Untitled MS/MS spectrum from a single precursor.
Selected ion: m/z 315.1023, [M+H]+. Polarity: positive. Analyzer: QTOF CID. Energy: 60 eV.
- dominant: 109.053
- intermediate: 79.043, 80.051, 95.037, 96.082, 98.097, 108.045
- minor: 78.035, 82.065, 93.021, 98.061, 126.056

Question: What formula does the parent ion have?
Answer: C13H19N2O5S+
Question: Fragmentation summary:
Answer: 109.053 C6H7NO+; 108.045 C6H6NO+; 98.097 C6H12N+; 96.082 C6H10N+; 95.037 C5H5NO+; 82.065 C5H8N+; 80.051 C5H6N+; 79.043 C5H5N+
Question: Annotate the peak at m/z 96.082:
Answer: C6H10N+
Question: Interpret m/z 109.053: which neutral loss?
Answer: C7H12NO4S
Question: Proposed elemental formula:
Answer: C13H18N2O5S
Question: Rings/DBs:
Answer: 6
Question: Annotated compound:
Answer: 1-[(5-methoxypyridin-3-yl)sulfonyl]-3-methylpiperidine-2-carboxylic acid
Question: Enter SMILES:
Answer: COc1cncc(S(=O)(=O)N2CCCC(C)C2C(=O)O)c1
